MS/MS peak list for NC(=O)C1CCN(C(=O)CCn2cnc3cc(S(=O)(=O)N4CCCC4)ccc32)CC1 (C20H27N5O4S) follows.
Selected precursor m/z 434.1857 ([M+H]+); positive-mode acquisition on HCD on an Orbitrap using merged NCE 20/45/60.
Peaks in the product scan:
434.185:93 183.113:100 166.086:9 138.091:9 127.086:12 112.075:40 110.060:12 84.080:11
